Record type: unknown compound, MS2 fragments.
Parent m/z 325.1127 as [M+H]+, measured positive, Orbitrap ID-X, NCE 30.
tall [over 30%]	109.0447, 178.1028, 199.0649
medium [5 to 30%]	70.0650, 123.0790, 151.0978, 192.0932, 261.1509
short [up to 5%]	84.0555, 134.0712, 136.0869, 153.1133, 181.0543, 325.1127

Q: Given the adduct [M+H]+, what is the neutral mass? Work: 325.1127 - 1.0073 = 324.1054 Da.
Against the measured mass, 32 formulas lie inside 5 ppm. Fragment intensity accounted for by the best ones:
C14H17FN4O2S -0.6 ppm, 100%
C12H11F3N8 -1.4 ppm, 81%
C11H15F3N4O4 +2.7 ppm, 90%
C11H18F2N4O3S -4.1 ppm, 92%
C9H12F4N8O -4.9 ppm, 81%
Fragment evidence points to C14H17FN4O2S; deviation -0.6 ppm, 8 rings plus double bonds.
Annotated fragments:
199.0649 C7H11N4OS+, loss of C7H7FO
151.0978 C7H11N4+, loss of C7H7FO2S
136.0869 C7H10N3+, loss of C7H8FNO2S
134.0712 C7H8N3+, loss of C7H10FNO2S
123.0790 C6H9N3+, loss of C8H9FNO2S
109.0447 C7H6F+, loss of C7H12N4O2S; fluorobenzyl
84.0555 C3H6N3+, loss of C11H12FNO2S
70.0650 C4H8N+, loss of C10H10FN3O2S; pyrrolinium (proline/pyrrolidine immonium)
Fragments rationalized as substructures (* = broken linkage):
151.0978 *N1CCCC1c1n[nH]c(C)n1
136.0869 *CCCC(*)c1n[nH]c(C)n1
134.0712 *CCCC(*)c1n[nH]c(C)n1
123.0790 *CCC(*)c1n[nH]c(C)n1
This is 3-{1-[(3-FLUOROPHENYL)METHANESULFONYL]PYRROLIDIN-2-YL}-5-METHYL-4H-1,2,4-TRIAZOLE (C14H17FN4O2S): Cc1nc(C2CCCN2S(=O)(=O)Cc2cccc(F)c2)n[nH]1
No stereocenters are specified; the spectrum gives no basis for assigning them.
